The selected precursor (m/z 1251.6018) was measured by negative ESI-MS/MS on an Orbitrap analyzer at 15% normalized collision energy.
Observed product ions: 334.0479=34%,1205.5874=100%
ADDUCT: [M+HCOO]-
FORMULA: C58H94O26
NP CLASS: Terpenoids > Triterpenoids
SMILES: C1CC2(C)C(CCC3(C)C2CCC2C4C(C)(O)CC(C=C(C)C)OC45CC23CO5)C(C)(C)C1OC1OCC(O)C(OC2OC(COC3OC(CO)C(O)C(O)C3O)C(O)C(O)C2OC2OCC(O)C(O)C2O)C1OC1OC(C)C(O)C(O)C1O
NAME: Jujuboside A
MAIN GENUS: Ziziphus
